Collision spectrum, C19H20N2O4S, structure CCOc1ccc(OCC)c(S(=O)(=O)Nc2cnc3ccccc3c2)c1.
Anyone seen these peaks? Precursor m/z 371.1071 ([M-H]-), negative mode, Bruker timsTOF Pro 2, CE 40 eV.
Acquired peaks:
123.0092:201 141.0457:66[C9H5N2-] 143.0607:91[C9H7N2-] 221.0715:55 222.0562:999 248.0596:126 249.0673:574 277.0988:65 314.0377:70[C15H10N2O4S-] 371.1063:49[C19H19N2O4S-]
CCS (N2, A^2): 186.0
